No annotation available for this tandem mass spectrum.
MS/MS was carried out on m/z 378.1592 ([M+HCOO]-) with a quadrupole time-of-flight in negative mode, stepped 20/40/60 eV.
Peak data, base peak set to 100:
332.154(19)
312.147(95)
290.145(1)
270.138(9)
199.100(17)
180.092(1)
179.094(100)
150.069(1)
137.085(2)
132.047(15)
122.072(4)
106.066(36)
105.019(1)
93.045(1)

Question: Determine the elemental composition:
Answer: C16H20FN5O2
Question: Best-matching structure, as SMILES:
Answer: Cc1ccc(CC(=O)NCC2CC(F)CN2c2nnc(C)o2)cn1
